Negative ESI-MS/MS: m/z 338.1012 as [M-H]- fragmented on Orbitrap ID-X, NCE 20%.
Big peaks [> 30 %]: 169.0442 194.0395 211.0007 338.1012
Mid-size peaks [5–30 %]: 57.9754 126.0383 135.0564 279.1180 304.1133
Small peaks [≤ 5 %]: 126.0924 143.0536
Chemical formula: C15H21N3O2S2. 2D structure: Cc1sc(NC(=S)NC(=O)C2CCCCC2)c(C(N)=O)c1C.
